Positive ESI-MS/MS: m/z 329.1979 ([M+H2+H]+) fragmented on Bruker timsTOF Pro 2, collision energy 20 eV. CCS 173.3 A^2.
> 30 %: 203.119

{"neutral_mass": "326.1743", "precursor_ion": "C18H25N4O2+", "fragments": "203.119 C12H15N2O+", "formula": "C18H22N4O2", "rdbe": "10", "groups": "amide, pyridine, pyrrolidine", "smiles": "O=C(c1cc[nH]c1)N1CCC(Oc2cccnc2N2CCCC2)C1"}
